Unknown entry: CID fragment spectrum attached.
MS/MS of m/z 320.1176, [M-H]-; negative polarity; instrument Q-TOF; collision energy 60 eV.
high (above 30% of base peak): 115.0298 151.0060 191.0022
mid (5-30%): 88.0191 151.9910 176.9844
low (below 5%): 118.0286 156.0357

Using [M-H]-, the arithmetic 320.1176 + 1.0073 gives 321.1249 Da for M.
Formula: C16H20ClN3O2, +1.5 ppm, RDBE 8 (one of 46 candidates at 10 ppm).
Fragment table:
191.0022 C9H4ClN2O-, loss of C7H15NO
176.9844 C8H2ClN2O-, loss of C8H17NO
151.0060 C7H4ClN2-, loss of C9H15NO2
115.0298 C7H3N2-, loss of C9H16ClNO2
88.0191 C6H2N-, loss of C10H17ClN2O2
Substructure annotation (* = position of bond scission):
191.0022 *CC(=O)Nc1ccc(C#N)c(Cl)c1
176.9844 *C(=O)Nc1ccc(C#N)c(Cl)c1
151.0060 *Nc1ccc(C#N)c(Cl)c1
115.0298 *Nc1ccc(C#N)c(*)c1
Conclusion: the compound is N#Cc1ccc(NC(=O)CCN2CCC(CO)CC2)cc1Cl, formula C16H20ClN3O2.
